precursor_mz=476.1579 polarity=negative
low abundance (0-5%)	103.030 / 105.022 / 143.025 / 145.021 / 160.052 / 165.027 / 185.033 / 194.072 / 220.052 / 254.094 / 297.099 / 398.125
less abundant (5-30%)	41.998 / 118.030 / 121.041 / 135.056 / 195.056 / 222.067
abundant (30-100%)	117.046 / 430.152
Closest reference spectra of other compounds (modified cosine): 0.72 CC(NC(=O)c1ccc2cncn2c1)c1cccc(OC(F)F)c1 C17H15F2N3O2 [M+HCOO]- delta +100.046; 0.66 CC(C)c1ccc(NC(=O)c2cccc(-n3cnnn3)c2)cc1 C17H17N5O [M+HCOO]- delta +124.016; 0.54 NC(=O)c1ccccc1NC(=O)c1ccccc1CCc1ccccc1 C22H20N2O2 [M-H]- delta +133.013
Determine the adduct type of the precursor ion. [M+HCOO]-
What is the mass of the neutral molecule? 431.1594
Formula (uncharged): C23H21N5O4
Can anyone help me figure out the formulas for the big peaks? 430.152 C23H20N5O4-, 222.067 C13H8N3O-, 118.030 C7H4NO-, 117.046 C7H5N2-, 41.998 CNO-
Characteristic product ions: 41.998 = cyanate
SMILES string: COc1ccccc1C=NNC(=O)c1cccc(C(=O)NN=Cc2ccccc2OC)n1
Instrument: Orbitrap ID-X, MSn scans merged into one pseudo-MS2
Energy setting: NCE 15/20/40/60 merged
